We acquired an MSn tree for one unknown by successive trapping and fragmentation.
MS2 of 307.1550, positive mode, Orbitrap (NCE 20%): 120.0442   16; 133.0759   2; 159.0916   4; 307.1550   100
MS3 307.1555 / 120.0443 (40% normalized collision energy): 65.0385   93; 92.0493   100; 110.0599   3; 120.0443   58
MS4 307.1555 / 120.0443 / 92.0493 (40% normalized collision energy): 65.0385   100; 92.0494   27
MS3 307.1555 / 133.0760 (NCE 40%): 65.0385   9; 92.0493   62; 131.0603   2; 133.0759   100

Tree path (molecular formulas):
C18H19N4O+, minus C11H13N3 gives C7H6NO+, minus CO gives C6H6N+
C18H19N4O+, minus C10H10N2O gives C8H9N2+
Adduct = [M+H]+
Formula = C18H18N4O
Smiles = Cc1nc2ccccc2n1C1CN(C(=O)Cc2cccnc2)C1
